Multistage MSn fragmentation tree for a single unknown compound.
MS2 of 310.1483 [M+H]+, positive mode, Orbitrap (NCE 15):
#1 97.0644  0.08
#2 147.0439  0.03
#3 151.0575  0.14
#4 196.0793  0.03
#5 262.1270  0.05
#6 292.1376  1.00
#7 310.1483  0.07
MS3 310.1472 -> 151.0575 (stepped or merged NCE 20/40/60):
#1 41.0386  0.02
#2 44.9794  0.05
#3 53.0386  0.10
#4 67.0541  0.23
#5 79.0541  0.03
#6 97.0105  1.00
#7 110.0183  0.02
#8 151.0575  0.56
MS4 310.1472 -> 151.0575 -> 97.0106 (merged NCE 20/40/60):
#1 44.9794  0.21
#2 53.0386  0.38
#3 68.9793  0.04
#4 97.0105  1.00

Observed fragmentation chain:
C16H24NO3S+ -(C7H13NO3)-> C9H11S+ -(C4H6)-> C5H5S+
1. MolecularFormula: C16H23NO3S
2. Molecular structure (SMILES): O=C(NCC1(O)CCOCC1)C1(c2cccs2)CCCC1
